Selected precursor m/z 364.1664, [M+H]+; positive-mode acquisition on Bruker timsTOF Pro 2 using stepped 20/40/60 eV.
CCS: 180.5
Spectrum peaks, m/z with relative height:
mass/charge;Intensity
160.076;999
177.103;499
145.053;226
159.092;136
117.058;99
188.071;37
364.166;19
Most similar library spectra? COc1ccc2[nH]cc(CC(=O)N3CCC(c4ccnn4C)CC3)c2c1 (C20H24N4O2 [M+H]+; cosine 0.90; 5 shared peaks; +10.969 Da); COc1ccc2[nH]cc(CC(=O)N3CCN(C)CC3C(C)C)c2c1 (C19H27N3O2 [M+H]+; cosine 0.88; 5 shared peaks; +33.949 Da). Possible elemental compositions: C19H26NO4P (-2.3 ppm), C21H21N3O3 (+2.3 ppm), C17H25F3NO2P (+4.5 ppm), C19H20F3N3O (+9.0 ppm); 68 CHNOPSFCl formulas within 10 ppm. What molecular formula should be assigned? C21H21N3O3. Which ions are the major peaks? 177.103 C10H13N2O+; 160.076 C10H10NO+; 145.053 C9H7NO+. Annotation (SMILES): c1(OC)ccc2[nH]cc(CC(=O)Nc3ccccc3N3CCCC3=O)c2c1.
